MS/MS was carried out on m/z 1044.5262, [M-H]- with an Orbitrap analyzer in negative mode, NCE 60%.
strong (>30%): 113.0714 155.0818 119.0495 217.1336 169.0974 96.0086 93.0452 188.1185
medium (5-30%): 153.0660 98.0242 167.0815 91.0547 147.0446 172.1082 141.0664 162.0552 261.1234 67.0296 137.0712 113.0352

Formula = C50H71N13O12
Fragments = 261.1234 C14H17N2O3-, 217.1336 C13H17N2O-, 147.0446 C9H7O2-, 113.0352 C4H5N2O2-, 98.0242 C4H4NO2-, 96.0086 C4H2NO2-, 91.0547 C7H7-, 67.0296 C3H3N2-
Class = Carboxylic acids and derivatives / Amino acids, peptides, and analogues
Smiles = CCC(C)C(NC(=O)C(Cc1ccc(O)cc1)NC(=O)C(NC(=O)C(CCCN=C(N)N)NC(=O)C(N)CC(=O)O)C(C)C)C(=O)NC(Cc1cnc[nH]1)C(=O)N1CCCC1C(=O)NC(Cc1ccccc1)C(=O)O
Name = Angiotensin ii
